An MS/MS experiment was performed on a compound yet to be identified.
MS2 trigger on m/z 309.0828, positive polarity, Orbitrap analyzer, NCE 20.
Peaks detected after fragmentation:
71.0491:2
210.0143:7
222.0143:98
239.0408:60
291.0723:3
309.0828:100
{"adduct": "[M+H]+", "neutral_losses": "H2O (water) to 291.0723", "formula": "C15H17ClN2OS", "groups": "amide; benzene ring; thiazole; aryl chloride", "smiles": "c1cc(Cl)ccc1-c1nc(CCNC(=O)CCC)cs1", "name": "Azoramide"}
